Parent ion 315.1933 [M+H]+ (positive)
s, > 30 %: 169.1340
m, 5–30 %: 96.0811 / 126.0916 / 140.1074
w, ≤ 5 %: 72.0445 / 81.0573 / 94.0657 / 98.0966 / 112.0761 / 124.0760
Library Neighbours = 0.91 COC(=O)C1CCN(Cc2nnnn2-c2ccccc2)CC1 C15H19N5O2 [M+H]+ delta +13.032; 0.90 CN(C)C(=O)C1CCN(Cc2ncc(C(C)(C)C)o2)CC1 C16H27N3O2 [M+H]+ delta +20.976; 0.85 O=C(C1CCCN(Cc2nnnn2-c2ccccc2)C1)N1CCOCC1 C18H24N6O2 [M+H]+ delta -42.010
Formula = C16H22N6O
Precursor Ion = C16H23N6O+
Smiles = CCNC(=O)C1CCN(Cc2nnnn2-c2ccccc2)CC1
Instrument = Bruker timsTOF Pro 2
Collision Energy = stepped 20/40/60 eV
Ccs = 179.3
